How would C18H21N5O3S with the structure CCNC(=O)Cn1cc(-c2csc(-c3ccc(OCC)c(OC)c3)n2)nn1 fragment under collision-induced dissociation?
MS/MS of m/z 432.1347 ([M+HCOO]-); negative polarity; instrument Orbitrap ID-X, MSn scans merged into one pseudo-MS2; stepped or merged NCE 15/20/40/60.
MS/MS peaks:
{"productMz": [44.9976, 110.0069, 133.0168, 148.0403, 152.0048, 181.0440, 314.0606, 329.0839, 358.1230, 386.1295],
 "relInt": [1.00, 0.05, 0.04, 0.05, 0.13, 0.05, 0.03, 0.13, 0.23, 0.23]}
